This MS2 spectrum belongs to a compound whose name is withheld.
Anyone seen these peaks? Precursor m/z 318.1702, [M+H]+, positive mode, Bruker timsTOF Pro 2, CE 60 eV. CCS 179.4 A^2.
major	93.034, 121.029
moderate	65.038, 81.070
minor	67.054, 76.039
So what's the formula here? C18H23NO4. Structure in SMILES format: CC(NC(=O)COC(=O)c1ccccc1O)C1CC2CCC1C2.
